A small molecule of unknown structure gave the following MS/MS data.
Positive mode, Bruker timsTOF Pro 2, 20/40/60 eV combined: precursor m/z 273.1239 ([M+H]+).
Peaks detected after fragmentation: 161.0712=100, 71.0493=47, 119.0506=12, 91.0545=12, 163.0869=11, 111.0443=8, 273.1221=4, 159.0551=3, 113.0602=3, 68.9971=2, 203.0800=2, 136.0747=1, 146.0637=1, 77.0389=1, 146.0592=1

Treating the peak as [M+H]+ leaves a neutral of 273.1239 - 1.0073 = 272.1166 Da.
Got 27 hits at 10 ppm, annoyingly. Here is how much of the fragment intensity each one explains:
C8H16N8OS -0.6 ppm, 91%
C15H16N2O3 +2.0 ppm, 99%
C9H17N6O2P +5.7 ppm, 98%
C7H21ClN6OS -7.3 ppm, 88%
C8H13FN8O2 +7.6 ppm, 99%
Tie-break: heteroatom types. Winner C15H16N2O3 (+2.0 ppm, RDBE 9); runner-up C8H13FN8O2 needs more element kinds.
Fragments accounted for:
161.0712 C9H9N2O+, loss of C6H8O2
159.0551 C9H7N2O+, loss of C6H10O2
119.0506 C8H7O+, loss of C7H10N2O2
91.0545 C7H7+, loss of C8H10N2O3; benzyl/tropylium
71.0493 C4H7O+, loss of C11H10N2O2
Likely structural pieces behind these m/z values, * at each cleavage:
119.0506 *c1ccc2c(c1)CCO2
71.0493 *C1CCCO1
Answer: C15H16N2O3, c1cc2c(cc1-c1noc(CC3CCCO3)n1)CCO2
